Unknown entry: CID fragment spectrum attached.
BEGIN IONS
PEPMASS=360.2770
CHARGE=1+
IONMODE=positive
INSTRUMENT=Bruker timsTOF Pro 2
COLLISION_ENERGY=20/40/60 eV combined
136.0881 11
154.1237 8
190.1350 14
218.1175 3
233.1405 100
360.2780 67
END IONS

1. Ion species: [M+H]+
2. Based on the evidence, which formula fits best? C20H33N5O
3. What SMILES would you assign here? C1CCCCC(CC)N1C(=O)NC1CCN(c2cc(CC)ncn2)CC1
4. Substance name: 2-ethyl-N-[1-(6-ethylpyrimidin-4-yl)piperidin-4-yl]azepane-1-carboxamide
